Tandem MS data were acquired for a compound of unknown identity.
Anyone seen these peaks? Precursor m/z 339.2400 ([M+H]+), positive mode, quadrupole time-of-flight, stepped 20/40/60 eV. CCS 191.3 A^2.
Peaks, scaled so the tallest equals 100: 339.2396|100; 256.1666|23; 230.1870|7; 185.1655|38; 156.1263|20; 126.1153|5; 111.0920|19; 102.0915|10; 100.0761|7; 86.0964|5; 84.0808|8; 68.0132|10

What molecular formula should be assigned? C17H30N4O3
Which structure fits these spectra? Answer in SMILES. CCC1CN(CC(=O)Nc2cc(C(C)C)no2)CCN1CC(C)O
